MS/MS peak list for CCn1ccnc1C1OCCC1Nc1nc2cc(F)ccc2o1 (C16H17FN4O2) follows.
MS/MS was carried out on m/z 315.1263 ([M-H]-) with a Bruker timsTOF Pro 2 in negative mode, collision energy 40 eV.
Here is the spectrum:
m/z;I(rel);label
150.0238;100.0;C7H3FN2O-
151.0312;37.6;C7H4FN2O-
Collision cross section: 172.1
